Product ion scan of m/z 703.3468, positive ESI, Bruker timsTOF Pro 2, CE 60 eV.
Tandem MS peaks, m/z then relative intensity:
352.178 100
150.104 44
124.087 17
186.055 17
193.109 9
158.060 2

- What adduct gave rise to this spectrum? [2M+H]+
- Enter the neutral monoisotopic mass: 351.1695
- What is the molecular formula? C19H21N5O2
- Identify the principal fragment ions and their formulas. 352.178 C19H22N5O2+; 193.109 C9H13N4O+; 186.055 C11H8NO2+; 150.104 C8H12N3+; 124.087 C6H10N3+
- Enter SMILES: Cc1nc(-c2ccccc2)oc1C(=O)NC(C)c1nnc2n1CCCC2
- Compound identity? 4-methyl-2-phenyl-N-(1-{5H,6H,7H,8H-[1,2,4]triazolo[4,3-a]pyridin-3-yl}ethyl)-1,3-oxazole-5-carboxamide
